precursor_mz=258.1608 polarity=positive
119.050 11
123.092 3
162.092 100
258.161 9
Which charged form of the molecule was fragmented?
[M+H]+
Possible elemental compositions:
C15H19N3O (+2.8 ppm), C14H24ClNO (-4.3 ppm), C9H21F2N3O3 (-6.1 ppm), C10H19F4N3 (+7.8 ppm); 8 CHNOPSFCl formulas within 10 ppm
What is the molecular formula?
C15H19N3O
What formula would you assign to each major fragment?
162.092 C10H12NO+; 119.050 C8H7O+
Structural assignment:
Cc1ccc(C(=O)NCCn2nc(C)cc2C)cc1
Which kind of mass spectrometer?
Bruker timsTOF Pro 2
Which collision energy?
20 eV
CCS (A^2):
161.7
